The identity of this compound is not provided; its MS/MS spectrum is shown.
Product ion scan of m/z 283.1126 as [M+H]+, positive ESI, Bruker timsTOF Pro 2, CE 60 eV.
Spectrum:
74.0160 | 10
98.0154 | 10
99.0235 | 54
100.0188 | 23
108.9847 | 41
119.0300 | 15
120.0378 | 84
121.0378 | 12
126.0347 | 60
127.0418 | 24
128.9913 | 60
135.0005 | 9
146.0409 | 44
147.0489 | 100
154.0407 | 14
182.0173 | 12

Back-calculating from [M+H]+, 283.1126 - 1.0073 yields a neutral mass of 282.1053 Da.
Tolerance 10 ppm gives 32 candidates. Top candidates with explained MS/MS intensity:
C8H13F3N6O2 +0.4 ppm, 70%
C13H16ClFN4 +2.0 ppm, 85%
C11H15FN6S -3.4 ppm, 74%
C11H12F2N6O +4.5 ppm, 76%
C14H11FN6 +8.5 ppm, 77%
Flag: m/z 128.9913 has no C14H11FN6-derived formula; C13H16ClFN4 gives C6H3ClF+.
Fragment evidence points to C13H16ClFN4; deviation +2.0 ppm, 7 rings plus double bonds.
Main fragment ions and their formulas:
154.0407 C9H4N3+, loss of C4H13ClFN
128.9913 C6H3ClF+, loss of C7H14N4
108.9847 C6H2Cl+, loss of C7H15FN4
Which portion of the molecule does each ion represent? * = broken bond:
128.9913 *c1cc(F)cc(Cl)c1
108.9847 *c1cc(*)cc(Cl)c1
Identified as tert-butyl({[1-(3-chloro-5-fluorophenyl)-1H-1,2,3-triazol-4-yl]methyl})amine (C13H16ClFN4); SMILES: CC(C)(C)NCc1cn(-c2cc(F)cc(Cl)c2)nn1
